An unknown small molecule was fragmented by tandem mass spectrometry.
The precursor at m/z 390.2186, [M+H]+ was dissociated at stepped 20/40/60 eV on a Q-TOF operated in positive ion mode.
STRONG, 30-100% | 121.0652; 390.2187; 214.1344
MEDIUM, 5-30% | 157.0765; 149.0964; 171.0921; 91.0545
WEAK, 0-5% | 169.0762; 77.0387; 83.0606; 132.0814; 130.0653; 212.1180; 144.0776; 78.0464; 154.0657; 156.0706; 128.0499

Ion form [M+H]+; neutral M computed as 390.2186 - 1.0073 = 389.2113.
Searched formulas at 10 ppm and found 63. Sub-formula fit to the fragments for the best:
C21H28FN3O3 -0.4 ppm, 98%
C15H29FN7O2P +2.3 ppm, 61%
C24H27N3O2 +2.6 ppm, 98%
C14H25F2N9O2 +3.6 ppm, 63%
C21H31N3O2S -6.1 ppm, 98%
Candidate C24H27N3O2 preferred (+2.6 ppm, RDBE 13); candidates such as C21H28FN3O3 achieve the same coverage only with more heteroatom kinds.
Formulas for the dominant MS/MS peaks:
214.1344 C13H16N3+, loss of C11H12O2
171.0921 C11H11N2+, loss of C13H17NO2
169.0762 C11H9N2+, loss of C13H19NO2
157.0765 C10H9N2+, loss of C14H19NO2
149.0964 C10H13O+, loss of C14H15N3O
121.0652 C8H9O+, loss of C16H19N3O; methoxybenzyl
91.0545 C7H7+, loss of C17H21N3O2; benzyl/tropylium
Which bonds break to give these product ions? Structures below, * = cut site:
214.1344 *N1CCN(c2cncc3ccccc23)CC1
149.0964 *C(C)Cc1ccc(OC)cc1
121.0652 *Cc1ccc(OC)cc1
91.0545 *Cc1ccc(*)cc1
Match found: C24H27N3O2 / COc1ccc(CC(C)C(=O)N2CCN(c3cncc4ccccc34)CC2)cc1
